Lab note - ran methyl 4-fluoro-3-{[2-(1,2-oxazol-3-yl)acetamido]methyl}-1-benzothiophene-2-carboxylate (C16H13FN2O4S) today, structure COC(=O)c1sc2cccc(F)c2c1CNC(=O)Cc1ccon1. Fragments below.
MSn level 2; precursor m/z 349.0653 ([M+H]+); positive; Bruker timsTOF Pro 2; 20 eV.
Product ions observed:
208.023 | 9 C10H7FNOS+; 209.015 | 3; 223.023 | 100 C11H8FO2S+; 225.020 | 6; 317.040 | 4 C15H10FN2O3S+; 349.066 | 4 C16H14FN2O4S+
CCS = 170.6
